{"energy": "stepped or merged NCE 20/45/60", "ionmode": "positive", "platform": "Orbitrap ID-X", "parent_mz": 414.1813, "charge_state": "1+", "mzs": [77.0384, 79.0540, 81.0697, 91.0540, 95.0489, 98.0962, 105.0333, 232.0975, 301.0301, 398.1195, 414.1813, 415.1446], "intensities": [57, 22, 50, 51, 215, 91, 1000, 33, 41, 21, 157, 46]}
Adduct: [M+H]+
Candidate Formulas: C25H23N3O3 (+0.2 ppm), C15H21F2N9O3 (+1.2 ppm), C17H33ClNO6P (+1.5 ppm), C18H34ClFNO2PS (+4.8 ppm); 61 CHNOPSFCl formulas within 5 ppm
Formula: C25H23N3O3
Fragments: 105.0333 C7H5O+, 91.0540 C7H7+, 77.0384 C6H5+
Groups: ester, amide, methoxy, benzene ring, imidazole
Smiles: COC(=O)c1ccc2c(c1)nc(NC(=O)c1ccccc1)n2CCCc1ccccc1
